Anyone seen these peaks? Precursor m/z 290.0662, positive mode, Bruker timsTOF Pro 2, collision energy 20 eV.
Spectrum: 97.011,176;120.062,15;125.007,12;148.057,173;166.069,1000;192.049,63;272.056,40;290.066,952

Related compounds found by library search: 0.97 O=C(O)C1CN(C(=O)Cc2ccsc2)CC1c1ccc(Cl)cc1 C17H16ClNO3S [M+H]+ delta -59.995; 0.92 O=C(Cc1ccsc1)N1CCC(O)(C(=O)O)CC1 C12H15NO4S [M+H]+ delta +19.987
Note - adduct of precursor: [M+H]+
Provide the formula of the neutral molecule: C12H13F2NO3S
How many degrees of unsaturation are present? 6
Compound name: rac-(3R,4R)-4-(difluoromethyl)-1-[2-(thiophen-2-yl)acetyl]pyrrolidine-3-carboxylic acid
Candidate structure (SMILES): O=C(O)C1CN(C(=O)Cc2cccs2)CC1C(F)F
